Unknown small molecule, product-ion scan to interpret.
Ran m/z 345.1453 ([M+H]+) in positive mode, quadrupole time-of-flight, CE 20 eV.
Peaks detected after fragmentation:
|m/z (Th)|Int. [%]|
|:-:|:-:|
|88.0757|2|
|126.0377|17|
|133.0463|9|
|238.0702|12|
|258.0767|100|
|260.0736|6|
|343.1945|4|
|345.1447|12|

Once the [M+H]+ adduct is accounted for, M = 345.1453 - 1.0073 = 344.1380 Da.
69 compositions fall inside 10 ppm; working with C16H22F2N2O2S (+3.0 ppm; RDBE 6).
Fragment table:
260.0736 C14H14NO2S+, loss of C2H9F2N
258.0767 C12H14F2NOS+, loss of morpholine (C4H9NO)
133.0463 C6H7F2O+, loss of C10H16N2OS
126.0377 C6H8NS+, loss of C10H15F2NO2
Fragment-to-structure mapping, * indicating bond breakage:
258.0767 *C(CNC(=O)C1CC1(C)C(F)F)c1cccs1
133.0463 *C(=O)C1CC1(C)C(F)F
126.0377 *NCC(*)c1cccs1
The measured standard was 2-(difluoromethyl)-2-methyl-N-[2-(morpholin-4-yl)-2-(thiophen-2-yl)ethyl]cyclopropane-1-carboxamide (C16H22F2N2O2S), SMILES CC1(C(F)F)CC1C(=O)NCC(c1cccs1)N1CCOCC1.
